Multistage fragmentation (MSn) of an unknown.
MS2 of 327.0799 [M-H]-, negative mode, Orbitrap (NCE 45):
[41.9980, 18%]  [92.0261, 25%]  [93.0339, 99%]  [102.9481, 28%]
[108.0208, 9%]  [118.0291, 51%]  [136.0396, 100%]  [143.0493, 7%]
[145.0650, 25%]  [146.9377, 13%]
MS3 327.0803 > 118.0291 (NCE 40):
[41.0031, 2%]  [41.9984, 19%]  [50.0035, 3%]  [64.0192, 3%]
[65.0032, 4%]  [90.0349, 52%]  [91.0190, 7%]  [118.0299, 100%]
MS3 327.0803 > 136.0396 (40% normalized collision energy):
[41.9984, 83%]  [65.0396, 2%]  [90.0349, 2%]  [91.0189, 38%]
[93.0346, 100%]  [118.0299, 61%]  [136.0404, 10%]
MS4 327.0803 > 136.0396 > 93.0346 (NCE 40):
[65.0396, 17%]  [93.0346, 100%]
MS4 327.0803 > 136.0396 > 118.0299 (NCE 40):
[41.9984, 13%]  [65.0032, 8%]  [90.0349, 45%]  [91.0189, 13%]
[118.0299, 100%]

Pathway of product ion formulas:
C17H15N2O3S- -(C10H11NO2S)-> C7H4NO-
C17H15N2O3S- -(C10H9NOS)-> C7H6NO2- -(CHNO)-> C6H5O-
C17H15N2O3S- -(C10H9NOS)-> C7H6NO2- -(H2O)-> C7H4NO-
What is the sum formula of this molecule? C17H16N2O3S. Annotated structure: O=C(NN=Cc1cccc(OC2CSC2)c1)c1ccccc1O.
